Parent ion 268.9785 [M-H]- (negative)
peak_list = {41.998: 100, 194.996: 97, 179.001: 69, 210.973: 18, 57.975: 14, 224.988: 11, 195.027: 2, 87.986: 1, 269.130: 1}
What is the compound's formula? C10H7ClN2O3S
Substructures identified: carboxylic acid, thioether, benzene ring, aryl chloride
Inferred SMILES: c1cc(Cl)ccc1-c1nnc(SCC(=O)O)o1
Instrument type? Orbitrap ID-X
Collision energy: NCE 15/20/60 merged
